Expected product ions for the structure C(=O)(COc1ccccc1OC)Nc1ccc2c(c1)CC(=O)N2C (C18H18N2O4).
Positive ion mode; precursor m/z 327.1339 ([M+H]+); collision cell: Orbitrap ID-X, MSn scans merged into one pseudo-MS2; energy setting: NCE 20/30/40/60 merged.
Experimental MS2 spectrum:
| ProductMz | rel. int. | Ion |
| ---: | ---: | ---: |
| 65.0385 | 22 | C5H5+ |
| 91.0541 | 10 | C7H7+ |
| 93.0333 | 15 | C6H5O+ |
| 110.0361 | 34 | C6H6O2+ |
| 117.0572 | 9 | C8H7N+ |
| 118.0650 | 10 | C8H8N+ |
| 120.0806 | 11 | C8H10N+ |
| 122.0361 | 51 | C7H6O2+ |
| 125.0595 | 23 | C7H9O2+ |
| 132.0681 | 8 | C8H8N2+ |
| 132.0807 | 29 | C9H10N+ |
| 133.0759 | 9 | C8H9N2+ |
| 137.0596 | 21 | C8H9O2+ |
| 147.0915 | 8 | C9H11N2+ |
| 160.0756 | 65 | C10H10NO+ |
| 162.0787 | 17 | C9H10N2O+ |
| 175.0865 | 100 | C10H11N2O+ |
| 203.0814 | 44 | C11H11N2O2+ |
| 204.0893 | 38 | C11H12N2O2+ |
| 327.1341 | 55 | C18H19N2O4+ |
